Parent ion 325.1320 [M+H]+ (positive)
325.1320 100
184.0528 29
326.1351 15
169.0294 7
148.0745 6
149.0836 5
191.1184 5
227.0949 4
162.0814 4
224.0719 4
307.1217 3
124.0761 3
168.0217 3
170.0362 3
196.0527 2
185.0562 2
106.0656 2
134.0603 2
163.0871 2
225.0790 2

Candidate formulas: C16H21ClN2O3 (+2.0 ppm), C10H22ClN6O2P (+5.2 ppm), C16H21ClF4 (-6.4 ppm), C9H20N6O5S (+9.7 ppm); 49 CHNOPSFCl formulas within 10 ppm
Empirical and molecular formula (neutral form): C16H21ClN2O3
Structural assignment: N1(c2cc(OC)ccc2Cl)CCN(CC2CC2C(=O)O)CC1
Instrument: Bruker timsTOF Pro 2
Collision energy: stepped 20/40/60 eV
Collision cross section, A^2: 180.6
